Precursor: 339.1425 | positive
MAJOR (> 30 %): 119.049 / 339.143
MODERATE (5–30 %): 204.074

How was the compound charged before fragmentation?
[M+H]+
Which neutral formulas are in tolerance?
C16H17F3N4O (-0.7 ppm), C11H23FN6OS2 (-1.9 ppm), C19H16F2N4 (+2.7 ppm), C9H14F4N10 (+3.9 ppm), C17H22O7 (-3.9 ppm); 29 CHNOPSFCl formulas within 5 ppm
Give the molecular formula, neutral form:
C16H17F3N4O
Annotated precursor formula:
C16H18F3N4O+
Peak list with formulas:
204.074 C8H9F3N3+; 119.049 C8H7O+
What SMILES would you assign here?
n12c(CNC(=O)c3cccc(C)c3)nnc1CC(C(F)(F)F)CC2
Instrument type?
Orbitrap ID-X
Collision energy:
20% (normalized)
